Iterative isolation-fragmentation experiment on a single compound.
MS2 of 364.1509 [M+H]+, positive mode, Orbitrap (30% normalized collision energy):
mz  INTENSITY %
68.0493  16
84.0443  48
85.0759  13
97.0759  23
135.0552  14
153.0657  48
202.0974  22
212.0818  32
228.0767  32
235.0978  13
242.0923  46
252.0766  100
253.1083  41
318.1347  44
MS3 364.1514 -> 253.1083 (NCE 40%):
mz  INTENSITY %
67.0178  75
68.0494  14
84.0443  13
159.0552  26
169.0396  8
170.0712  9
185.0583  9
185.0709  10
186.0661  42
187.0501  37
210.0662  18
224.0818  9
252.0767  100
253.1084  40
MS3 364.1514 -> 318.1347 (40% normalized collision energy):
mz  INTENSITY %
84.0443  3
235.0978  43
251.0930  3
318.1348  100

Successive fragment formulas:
C18H18N7O2+ -(H2N2O)-> C18H16N5O+
Write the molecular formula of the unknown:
C18H17N7O2
Structure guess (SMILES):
Cc1cc(=O)[nH]c(-c2cccc(NC(=O)c3cn(CCCC#N)nn3)c2)n1
